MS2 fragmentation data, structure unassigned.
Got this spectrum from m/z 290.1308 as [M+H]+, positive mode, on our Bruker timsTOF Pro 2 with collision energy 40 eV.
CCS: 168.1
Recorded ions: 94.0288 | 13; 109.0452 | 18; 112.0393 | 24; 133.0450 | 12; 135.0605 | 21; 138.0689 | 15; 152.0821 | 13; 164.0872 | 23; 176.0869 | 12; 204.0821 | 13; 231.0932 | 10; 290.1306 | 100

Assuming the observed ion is [M+H]+, M is 290.1308 - 1.0073 = 289.1235 Da.
25 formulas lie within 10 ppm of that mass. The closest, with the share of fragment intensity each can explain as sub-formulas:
C12H17F2N3O3 -0.9 ppm, 79%
C15H16FN3O2 +3.0 ppm, 91%
C8H13F2N9O +8.3 ppm, 77%
Looks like C15H16FN3O2 is the answer: fragments fit, +3.0 ppm, RDBE 9.
Explained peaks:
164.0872 C10H11FN+, loss of C5H6N2O2
152.0821 C7H10N3O+, loss of C8H7FO
135.0605 C9H8F+, loss of C6H9N3O2
109.0452 C7H6F+, loss of C8H11N3O2; fluorobenzyl
94.0288 C5H4NO+, loss of C10H13FN2O
Which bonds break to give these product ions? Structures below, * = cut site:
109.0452 *C(*)c1ccccc1F
What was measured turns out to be n1c(N2CCOC(c3ccccc3F)C2)cc(O)nc1C, i.e. C15H16FN3O2.
